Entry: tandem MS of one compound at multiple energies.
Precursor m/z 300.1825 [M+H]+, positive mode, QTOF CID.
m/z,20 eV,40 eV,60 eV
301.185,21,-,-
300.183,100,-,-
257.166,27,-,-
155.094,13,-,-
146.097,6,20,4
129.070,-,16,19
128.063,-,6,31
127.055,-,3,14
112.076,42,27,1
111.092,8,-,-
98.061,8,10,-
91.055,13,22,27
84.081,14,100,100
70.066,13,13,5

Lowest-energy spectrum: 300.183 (C16H22N5O+) on top. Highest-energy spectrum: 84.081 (C5H10N+) on top.
fragments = 155.094 C6H11N4O+; 112.076 C6H10NO+; 98.061 C5H8NO+; 91.055 C7H7+; 84.081 C5H10N+; 70.066 C4H8N+
formula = C16H21N5O
smiles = O=C(Cn1nnnc1CCCc1ccccc1)N1CCCC1
name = 2-[5-(3-phenylpropyl)-1H-1,2,3,4-tetrazol-1-yl]-1-(pyrrolidin-1-yl)ethan-1-one
